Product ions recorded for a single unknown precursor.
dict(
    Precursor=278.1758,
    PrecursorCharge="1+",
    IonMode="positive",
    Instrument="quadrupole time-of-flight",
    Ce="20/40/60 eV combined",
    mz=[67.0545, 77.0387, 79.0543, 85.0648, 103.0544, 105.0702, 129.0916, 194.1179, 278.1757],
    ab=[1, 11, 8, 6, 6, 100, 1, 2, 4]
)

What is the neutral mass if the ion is [M+H]+? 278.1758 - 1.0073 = 277.1685 Da.
Formula: C16H23NO3, +2.6 ppm, RDBE 6 (one of 9 candidates at 10 ppm).
So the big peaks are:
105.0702 C8H9+, loss of C8H15NO3
103.0544 C8H7+, loss of C8H17NO3
85.0648 C5H9O+, loss of C11H15NO2
79.0543 C6H7+, loss of C10H17NO3
77.0387 C6H5+, loss of C10H19NO3; phenyl
Assign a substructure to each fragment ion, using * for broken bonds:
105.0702 *Cc1ccccc1C
103.0544 *Cc1ccccc1C
85.0648 *CC1CCCO1
79.0543 *c1ccccc1*
Best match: C(=O)(NCc1ccccc1C)C(C)OCC1CCCO1 [C16H23NO3]
Heads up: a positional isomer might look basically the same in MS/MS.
